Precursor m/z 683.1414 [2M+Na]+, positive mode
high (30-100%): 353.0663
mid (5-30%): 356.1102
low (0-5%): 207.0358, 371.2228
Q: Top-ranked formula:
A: C13H13F3N4OS
Q: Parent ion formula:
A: C26H26F6N8NaO2S2+
Q: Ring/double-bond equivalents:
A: 8
Q: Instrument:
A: Bruker timsTOF Pro 2
Q: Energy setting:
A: stepped 20/40/60 eV
Q: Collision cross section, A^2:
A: 243.1
